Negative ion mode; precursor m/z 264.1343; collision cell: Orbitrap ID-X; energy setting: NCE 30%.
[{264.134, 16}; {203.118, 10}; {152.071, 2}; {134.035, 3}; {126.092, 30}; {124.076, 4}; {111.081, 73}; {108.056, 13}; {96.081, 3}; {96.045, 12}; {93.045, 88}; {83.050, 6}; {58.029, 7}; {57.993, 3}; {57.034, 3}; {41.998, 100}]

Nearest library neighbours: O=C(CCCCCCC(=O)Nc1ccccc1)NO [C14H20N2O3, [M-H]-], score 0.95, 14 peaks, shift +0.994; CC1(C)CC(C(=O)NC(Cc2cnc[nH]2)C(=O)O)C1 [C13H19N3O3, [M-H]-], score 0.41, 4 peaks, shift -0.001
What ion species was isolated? [M-H]-
Provide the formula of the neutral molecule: C13H19N3O3
Functional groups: amide, pyridine
Substance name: pyroxamide
Structure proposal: O=C(CCCCCCC(=O)Nc1cccnc1)NO
